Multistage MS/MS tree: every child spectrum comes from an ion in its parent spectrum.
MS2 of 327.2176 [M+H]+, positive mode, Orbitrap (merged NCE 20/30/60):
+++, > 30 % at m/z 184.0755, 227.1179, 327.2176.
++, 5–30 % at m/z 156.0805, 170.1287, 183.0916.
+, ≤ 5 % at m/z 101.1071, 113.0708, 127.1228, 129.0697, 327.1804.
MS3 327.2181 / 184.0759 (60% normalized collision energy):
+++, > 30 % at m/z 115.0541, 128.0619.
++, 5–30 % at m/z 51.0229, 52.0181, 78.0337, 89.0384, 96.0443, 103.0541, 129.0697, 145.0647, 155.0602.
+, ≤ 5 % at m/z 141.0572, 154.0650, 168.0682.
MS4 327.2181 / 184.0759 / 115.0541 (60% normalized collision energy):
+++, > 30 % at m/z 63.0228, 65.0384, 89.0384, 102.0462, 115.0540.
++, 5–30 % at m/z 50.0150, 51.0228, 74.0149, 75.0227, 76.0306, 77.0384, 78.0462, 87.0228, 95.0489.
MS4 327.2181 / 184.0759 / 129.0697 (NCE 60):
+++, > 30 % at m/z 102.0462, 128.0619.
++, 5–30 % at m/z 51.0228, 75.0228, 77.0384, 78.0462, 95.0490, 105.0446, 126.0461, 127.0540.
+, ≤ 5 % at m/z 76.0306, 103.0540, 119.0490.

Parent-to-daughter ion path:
C19H27N4O+, minus C7H17N3 gives C12H10NO+, minus C2HNO gives C10H9+
Composition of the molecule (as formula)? C19H26N4O
Record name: 1-METHYL-N-[2-(4-METHYLPIPERAZIN-1-YL)ETHYL]-4-PHENYL-1H-PYRROLE-2-CARBOXAMIDE
Any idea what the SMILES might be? N1(C)CCN(CCNC(=O)c2cc(-c3ccccc3)cn2C)CC1
